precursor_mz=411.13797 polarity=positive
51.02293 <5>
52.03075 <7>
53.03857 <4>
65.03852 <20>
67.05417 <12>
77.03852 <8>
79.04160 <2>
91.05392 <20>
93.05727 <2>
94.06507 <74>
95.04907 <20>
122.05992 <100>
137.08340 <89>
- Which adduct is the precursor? [M+H]+
- Empirical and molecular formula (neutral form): C22H22N2O4S
- Major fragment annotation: 137.08340 C8H11NO+, 122.05992 C7H8NO+, 95.04907 C6H7O+, 94.06507 C6H8N+, 91.05392 C7H7+, 77.03852 C6H5+, 67.05417 C5H7+, 65.03852 C5H5+
- Best-matching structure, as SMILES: COc1ccccc1N(C)S(=O)(=O)c1ccc(C(=O)NCc2ccccc2)cc1
- MS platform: Orbitrap ID-X, MSn scans merged into one pseudo-MS2
- CE: NCE 15/20/40/60 merged
